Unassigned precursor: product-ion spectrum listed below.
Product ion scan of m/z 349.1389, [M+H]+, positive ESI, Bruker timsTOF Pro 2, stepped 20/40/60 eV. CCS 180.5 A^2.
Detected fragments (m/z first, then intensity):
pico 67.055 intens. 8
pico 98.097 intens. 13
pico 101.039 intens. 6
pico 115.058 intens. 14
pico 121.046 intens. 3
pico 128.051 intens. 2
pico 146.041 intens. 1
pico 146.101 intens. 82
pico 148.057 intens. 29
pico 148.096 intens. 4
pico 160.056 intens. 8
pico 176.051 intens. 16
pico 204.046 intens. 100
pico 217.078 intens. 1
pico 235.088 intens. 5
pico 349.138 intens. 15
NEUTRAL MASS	348.1308
PRECURSOR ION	C18H22FN2O2S+
FRAGMENTS	204.046 C11H7FNO2+; 176.051 C10H7FNO+; 148.057 C9H7FN+; 146.101 C7H16NS+; 115.058 C6H11S+
FORMULA	C18H21FN2O2S
RDBE	9
GROUPS	amide, thioether, benzene ring, pyridine, aryl fluoride
SMILES	CSC1CCCC1N(C)C(=O)c1c[nH]c2c(C)cc(F)cc2c1=O
